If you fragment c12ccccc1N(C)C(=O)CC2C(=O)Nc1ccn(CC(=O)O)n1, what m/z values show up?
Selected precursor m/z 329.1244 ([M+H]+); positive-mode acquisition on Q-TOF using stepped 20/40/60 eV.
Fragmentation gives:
MAJOR (above 30% of base peak): 160.076
MODERATE (5-30%): 96.056 117.058 132.081 142.062 145.053 188.071 283.120 329.125
MINOR (below 5%): 91.055 115.055 130.066 144.080 146.060 223.098 311.115
Ion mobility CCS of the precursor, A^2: 178.3
